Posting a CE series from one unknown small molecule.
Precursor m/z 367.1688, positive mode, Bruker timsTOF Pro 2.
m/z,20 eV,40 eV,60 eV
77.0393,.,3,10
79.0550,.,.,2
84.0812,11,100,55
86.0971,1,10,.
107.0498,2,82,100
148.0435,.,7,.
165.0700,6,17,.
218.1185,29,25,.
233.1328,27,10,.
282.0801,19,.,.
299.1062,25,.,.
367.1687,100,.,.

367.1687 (C18H27N2O4S+) is most intense at low collision energy but is overtaken by 107.0498 (C7H7O+) at high collision energy.
So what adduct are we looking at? [M+H]+. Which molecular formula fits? C18H26N2O4S. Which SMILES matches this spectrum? O=C(Cc1ccc(O)cc1)N1CCCC(S(=O)(=O)NC2CCCC2)C1.
